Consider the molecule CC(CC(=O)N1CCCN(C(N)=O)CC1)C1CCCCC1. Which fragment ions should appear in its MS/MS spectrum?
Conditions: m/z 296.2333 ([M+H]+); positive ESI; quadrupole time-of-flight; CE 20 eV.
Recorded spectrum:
#peak_mz;INTENSITY;Ion
101.108;100;C5H13N2+
127.087;28;C6H11N2O+
135.118;10;C10H15+
144.114;57;C6H14N3O+
153.128;4;C10H17O+
253.229;17;C15H29N2O+
279.207;7;C16H27N2O2+
296.234;27;C16H30N3O2+
Collision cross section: 172.8
